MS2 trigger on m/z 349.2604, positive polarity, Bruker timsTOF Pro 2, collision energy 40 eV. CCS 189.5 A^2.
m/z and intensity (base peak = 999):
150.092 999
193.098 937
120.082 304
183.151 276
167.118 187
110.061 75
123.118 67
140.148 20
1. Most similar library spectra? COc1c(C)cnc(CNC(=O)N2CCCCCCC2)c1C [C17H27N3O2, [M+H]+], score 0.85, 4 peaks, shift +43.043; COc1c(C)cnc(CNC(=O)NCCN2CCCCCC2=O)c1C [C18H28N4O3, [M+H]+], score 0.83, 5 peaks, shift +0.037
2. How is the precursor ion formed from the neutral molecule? [M+H]+
3. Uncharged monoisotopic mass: 348.2525
4. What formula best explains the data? C19H32N4O2
5. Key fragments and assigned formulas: 193.098 C10H13N2O2+; 183.151 C10H19N2O+; 167.118 C9H15N2O+; 150.092 C9H12NO+; 123.118 C9H15+; 120.082 C8H10N+; 110.061 C6H8NO+
6. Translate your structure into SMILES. COc1c(C)cnc(CNC(=O)NC2CC(C)(C)NC(C)(C)C2)c1C
